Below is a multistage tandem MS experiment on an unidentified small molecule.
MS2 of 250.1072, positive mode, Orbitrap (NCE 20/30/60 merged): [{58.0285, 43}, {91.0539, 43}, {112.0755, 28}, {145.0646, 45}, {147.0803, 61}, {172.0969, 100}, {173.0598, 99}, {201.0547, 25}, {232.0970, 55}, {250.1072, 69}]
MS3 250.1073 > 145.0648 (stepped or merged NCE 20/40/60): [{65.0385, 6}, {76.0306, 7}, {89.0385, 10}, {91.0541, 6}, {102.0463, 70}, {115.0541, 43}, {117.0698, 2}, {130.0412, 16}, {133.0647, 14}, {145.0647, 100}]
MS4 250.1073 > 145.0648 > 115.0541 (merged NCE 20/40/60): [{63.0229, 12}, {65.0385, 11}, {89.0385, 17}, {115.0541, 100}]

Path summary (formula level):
C13H16NO4+ -(C3H7NO3)-> C10H9O+ -(CH2O)-> C9H7+
Fragmented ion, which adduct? [M+H]+
Provide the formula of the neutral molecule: C13H15NO4
What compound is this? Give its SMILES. c1cc(OC)cc(C2C(C(=O)O)CC(=O)N2C)c1
Title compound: 2-(3-methoxyphenyl)-1-methyl-5-oxopyrrolidine-3-carboxylic acid
